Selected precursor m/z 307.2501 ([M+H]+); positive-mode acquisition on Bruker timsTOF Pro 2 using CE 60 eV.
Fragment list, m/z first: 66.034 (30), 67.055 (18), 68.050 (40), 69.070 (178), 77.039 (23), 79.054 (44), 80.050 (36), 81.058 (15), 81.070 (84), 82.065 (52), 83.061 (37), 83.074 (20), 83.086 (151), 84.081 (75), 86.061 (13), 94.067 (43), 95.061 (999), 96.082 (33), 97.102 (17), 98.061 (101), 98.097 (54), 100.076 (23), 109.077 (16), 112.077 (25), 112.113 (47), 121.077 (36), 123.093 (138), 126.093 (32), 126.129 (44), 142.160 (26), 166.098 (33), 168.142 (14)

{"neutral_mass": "306.2420", "precursor_ion": "C17H31N4O+", "fragments": "95.061 C5H7N2+; 83.086 C6H11+; 69.070 C5H9+", "formula": "C17H30N4O", "rdbe": "5", "groups": "urea; pyrrolidine; pyrazole", "smiles": "Cc1[nH]ncc1CCCNC(=O)N1CCCC1CC(C)(C)C", "name": "2-(2,2-dimethylpropyl)-N-[3-(5-methyl-1H-pyrazol-4-yl)propyl]pyrrolidine-1-carboxamide"}
